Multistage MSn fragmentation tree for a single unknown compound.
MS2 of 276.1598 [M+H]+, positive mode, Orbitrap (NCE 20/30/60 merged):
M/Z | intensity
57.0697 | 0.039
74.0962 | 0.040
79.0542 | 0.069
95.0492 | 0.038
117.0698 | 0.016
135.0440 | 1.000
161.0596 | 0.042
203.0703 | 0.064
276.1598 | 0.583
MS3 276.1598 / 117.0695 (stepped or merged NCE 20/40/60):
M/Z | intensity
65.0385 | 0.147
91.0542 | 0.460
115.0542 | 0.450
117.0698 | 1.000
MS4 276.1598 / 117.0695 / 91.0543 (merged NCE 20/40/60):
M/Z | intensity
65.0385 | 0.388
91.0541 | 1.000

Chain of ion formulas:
C16H22NO3+, minus C7H13NO3 gives C9H9+, minus C2H2 gives C7H7+
formula: C16H21NO3
class: Organoheterocyclic compounds / Benzodioxoles
name: 4,5-Dihydropiperlonguminine
smiles: CC(C)CNC(=O)C=CCCc1ccc2c(c1)OCO2
